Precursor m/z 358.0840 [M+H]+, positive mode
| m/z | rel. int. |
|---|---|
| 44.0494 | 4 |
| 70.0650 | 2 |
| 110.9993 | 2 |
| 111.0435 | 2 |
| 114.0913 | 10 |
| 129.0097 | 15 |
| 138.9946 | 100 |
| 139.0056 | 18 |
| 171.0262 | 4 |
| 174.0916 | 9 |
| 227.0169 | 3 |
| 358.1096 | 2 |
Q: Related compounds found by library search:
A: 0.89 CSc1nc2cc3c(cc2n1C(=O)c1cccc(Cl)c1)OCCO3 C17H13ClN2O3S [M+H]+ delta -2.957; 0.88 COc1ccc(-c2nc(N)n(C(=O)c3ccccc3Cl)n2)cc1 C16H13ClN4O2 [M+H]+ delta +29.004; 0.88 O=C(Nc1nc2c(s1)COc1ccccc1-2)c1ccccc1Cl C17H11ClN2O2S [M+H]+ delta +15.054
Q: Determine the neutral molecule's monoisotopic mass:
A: 357.0768
Q: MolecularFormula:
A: C19H16ClNO4
Q: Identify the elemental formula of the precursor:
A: C19H17ClNO4+
Q: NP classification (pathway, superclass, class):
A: Alkaloids / Tryptophan alkaloids / Carboline alkaloids
Q: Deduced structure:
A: COc1ccc2c(c1)c(CC(=O)O)c(C)n2C(=O)c1ccc(Cl)cc1
Q: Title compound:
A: indomethacin
Q: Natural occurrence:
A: Penicillium purpurogenum, Penicillium chrysogenum
Q: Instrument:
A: Orbitrap ID-X
Q: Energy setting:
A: merged NCE 20/30/60
